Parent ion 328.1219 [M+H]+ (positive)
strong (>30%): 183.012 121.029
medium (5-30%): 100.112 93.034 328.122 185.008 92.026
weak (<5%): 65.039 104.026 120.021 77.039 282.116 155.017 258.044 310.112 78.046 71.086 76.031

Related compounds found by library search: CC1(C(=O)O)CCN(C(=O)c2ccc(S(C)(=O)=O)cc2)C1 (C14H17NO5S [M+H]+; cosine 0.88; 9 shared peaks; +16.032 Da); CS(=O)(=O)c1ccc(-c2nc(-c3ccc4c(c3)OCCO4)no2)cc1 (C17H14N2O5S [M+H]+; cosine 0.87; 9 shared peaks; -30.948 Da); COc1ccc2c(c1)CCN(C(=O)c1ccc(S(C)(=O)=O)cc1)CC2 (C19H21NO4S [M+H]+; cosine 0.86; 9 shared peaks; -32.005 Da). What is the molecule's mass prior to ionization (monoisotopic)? 327.1140. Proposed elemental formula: C15H21NO5S. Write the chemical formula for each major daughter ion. 183.012 C8H7O3S+; 104.026 C7H4O+; 100.112 C6H14N+; 93.034 C6H5O+; 65.039 C5H5+. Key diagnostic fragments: 77.039 = phenyl. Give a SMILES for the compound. CC(C)(C)CN(CC(=O)O)C(=O)c1ccc(S(C)(=O)=O)cc1. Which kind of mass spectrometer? Bruker timsTOF Pro 2. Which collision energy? stepped 20/40/60 eV. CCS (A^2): 180.2.
